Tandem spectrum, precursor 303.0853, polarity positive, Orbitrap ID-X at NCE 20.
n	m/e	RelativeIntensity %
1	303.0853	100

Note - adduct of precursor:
[M+H]+
Which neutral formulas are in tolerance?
C15H9F3N4 (+0.3 ppm), C11H23ClO3S2 (+1.0 ppm), C8H18N2O8S (-1.2 ppm), C7H13F3N6O2S (+2.5 ppm); 29 CHNOPSFCl formulas within 5 ppm
Deduce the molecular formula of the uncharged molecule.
C15H9F3N4
Can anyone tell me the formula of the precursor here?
C15H10F3N4+
